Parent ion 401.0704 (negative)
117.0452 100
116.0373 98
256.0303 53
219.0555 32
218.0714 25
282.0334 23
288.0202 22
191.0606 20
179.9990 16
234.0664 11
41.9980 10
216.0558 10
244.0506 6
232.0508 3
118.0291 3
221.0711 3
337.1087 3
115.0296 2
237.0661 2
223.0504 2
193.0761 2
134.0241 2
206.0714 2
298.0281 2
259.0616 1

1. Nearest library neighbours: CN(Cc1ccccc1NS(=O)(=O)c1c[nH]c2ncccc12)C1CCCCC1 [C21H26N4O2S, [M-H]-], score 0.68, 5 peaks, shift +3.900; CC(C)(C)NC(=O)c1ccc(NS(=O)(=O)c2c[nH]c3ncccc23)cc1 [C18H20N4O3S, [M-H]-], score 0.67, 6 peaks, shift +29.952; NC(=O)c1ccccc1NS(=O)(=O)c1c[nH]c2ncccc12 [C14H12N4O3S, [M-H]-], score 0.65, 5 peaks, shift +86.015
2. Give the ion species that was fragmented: [M-H]-
3. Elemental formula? C21H14N4O3S
4. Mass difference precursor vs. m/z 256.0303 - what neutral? C8H5N2O
5. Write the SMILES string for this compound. c1(C#N)ccc(NS(=O)(=O)c2cccc(-c3nc(-c4ccccc4)no3)c2)cc1
6. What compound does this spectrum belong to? N-(4-CYANOPHENYL)-3-(3-PHENYL-1,2,4-OXADIAZOL-5-YL)BENZENE-1-SULFONAMIDE
7. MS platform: Orbitrap ID-X
8. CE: NCE 60
